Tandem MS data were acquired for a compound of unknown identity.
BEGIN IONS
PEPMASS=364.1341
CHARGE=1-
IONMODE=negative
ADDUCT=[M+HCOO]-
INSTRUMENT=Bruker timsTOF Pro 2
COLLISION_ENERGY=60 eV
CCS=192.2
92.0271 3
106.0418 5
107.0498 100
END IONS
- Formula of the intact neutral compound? C16H21N3O2S
- Annotated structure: C(C)(NC(=O)NC(C)COc1cccc(C)c1)c1nccs1
